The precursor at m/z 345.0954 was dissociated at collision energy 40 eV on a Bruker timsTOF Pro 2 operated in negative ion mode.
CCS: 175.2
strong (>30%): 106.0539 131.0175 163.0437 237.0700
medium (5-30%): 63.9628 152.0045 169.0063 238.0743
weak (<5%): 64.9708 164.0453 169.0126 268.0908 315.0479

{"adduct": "[M-H]-", "formula": "C14H22N2O4S2", "precursor_ion": "C14H21N2O4S2-", "smiles": "C1CC1C(CS(=O)(=O)Nc1ccccc1N=S(C)(C)=O)OC"}
